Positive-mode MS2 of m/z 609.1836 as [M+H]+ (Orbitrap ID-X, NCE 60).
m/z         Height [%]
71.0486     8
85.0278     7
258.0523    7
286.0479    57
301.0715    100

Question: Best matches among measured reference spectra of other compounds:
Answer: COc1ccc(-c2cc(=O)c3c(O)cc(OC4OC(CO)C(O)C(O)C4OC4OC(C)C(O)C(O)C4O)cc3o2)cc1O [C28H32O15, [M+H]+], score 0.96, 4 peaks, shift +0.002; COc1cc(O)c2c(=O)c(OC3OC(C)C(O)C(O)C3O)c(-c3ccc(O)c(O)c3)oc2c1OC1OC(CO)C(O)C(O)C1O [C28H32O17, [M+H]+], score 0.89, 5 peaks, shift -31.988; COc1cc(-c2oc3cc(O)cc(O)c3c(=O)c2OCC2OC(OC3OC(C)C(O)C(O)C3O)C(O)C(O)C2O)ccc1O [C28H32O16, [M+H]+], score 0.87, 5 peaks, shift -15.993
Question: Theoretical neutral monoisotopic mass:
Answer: 608.1741
Question: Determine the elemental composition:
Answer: C28H32O15
Question: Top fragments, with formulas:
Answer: 301.0715 C16H13O6+, 286.0479 C15H10O6+, 258.0523 C14H10O5+, 71.0486 C4H7O+
Question: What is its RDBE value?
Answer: 13
Question: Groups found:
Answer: phenol, alcohol, methoxy, glycoside, benzene ring
Question: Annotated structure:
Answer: COc1ccc(-c2cc(=O)c3c(O)cc(OC4OC(COC5OC(C)C(O)C(O)C5O)C(O)C(O)C4O)cc3o2)cc1O
Question: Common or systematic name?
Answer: diosmin
Question: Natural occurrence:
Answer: Citrus reticulata, Citrus deliciosa, Pratia nummularia and others
